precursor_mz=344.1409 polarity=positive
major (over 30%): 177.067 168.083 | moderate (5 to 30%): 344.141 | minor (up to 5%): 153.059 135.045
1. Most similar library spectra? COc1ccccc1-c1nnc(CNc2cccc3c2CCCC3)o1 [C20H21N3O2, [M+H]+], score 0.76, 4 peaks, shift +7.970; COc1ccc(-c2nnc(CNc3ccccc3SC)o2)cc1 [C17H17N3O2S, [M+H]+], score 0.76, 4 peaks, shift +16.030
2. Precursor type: [M+H]+
3. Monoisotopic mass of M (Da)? 343.1332
4. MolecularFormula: C18H18FN3O3
5. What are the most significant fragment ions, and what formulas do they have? 168.083 C9H11FNO+
6. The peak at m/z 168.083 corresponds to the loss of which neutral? C9H8N2O2
7. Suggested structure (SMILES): CCOc1cc(F)ccc1NCc1nnc(-c2ccccc2OC)o1
8. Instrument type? Bruker timsTOF Pro 2
9. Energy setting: 20 eV
10. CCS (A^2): 179.2
